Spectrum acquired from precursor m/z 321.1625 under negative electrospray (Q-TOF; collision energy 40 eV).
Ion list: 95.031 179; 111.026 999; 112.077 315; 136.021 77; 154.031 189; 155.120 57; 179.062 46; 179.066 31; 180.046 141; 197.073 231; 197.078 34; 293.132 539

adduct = [M-H]-
formula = C17H23FN2O3
groups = amide; benzene ring; aryl fluoride
smiles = CCOc1c(F)cccc1C(=O)NCCNC(=O)C1CCCC1
